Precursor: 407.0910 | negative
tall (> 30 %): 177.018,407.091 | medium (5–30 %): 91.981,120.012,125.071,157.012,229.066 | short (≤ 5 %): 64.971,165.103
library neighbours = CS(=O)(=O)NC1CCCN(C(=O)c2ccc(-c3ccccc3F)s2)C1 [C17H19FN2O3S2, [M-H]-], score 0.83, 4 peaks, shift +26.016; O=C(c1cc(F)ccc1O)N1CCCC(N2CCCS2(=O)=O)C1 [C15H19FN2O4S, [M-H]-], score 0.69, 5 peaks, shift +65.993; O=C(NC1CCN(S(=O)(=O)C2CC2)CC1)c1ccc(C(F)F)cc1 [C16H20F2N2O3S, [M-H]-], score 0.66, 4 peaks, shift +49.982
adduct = [M-H]-
formula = C19H21FN2O3S2
precursor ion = C19H20FN2O3S2-
smiles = O=C(NC(CN1CCCS1(=O)=O)C1CC1)c1ccc(-c2ccccc2F)s1
instrument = Bruker timsTOF Pro 2
collision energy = 20/40/60 eV combined
ccs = 197.6
